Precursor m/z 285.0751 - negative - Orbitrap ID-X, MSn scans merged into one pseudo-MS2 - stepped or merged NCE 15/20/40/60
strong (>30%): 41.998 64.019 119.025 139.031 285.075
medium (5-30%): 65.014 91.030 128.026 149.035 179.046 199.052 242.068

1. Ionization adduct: [M-H]-
2. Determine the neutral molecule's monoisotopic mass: 286.0826
3. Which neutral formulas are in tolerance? C7H13F3N6OS (0.0 ppm), C9H11FN6O4 (-0.7 ppm), C11H18Cl2F2N2 (+3.0 ppm), C8H15FN2O8 (+4.0 ppm); 22 CHNOPSFCl formulas within 5 ppm
4. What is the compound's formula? C9H11FN6O4
5. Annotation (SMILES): c1c(F)c(N)nc(=O)n1C1OC(CO)C(N=[N+]=[N-])C1O
6. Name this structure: 3'-Azido-3'-deoxy-5-fluorocytidine
